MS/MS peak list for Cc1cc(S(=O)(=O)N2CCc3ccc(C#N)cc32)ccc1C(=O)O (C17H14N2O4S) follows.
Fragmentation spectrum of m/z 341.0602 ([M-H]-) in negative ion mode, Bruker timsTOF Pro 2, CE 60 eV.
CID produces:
strong (>30%): 90.048 141.046 143.061
medium (5-30%): 154.009
weak (<5%): 106.043 116.051
CCS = 179.4
